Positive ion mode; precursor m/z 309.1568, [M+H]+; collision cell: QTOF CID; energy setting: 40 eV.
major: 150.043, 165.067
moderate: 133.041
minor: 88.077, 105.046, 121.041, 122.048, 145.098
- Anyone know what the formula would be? C14H20N4O4
- Groups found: amide, methoxy, urea, pyridine, morpholine
- What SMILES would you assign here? COc1ccc(NC(=O)NCC(=O)N2CCOCC2)c(C)n1
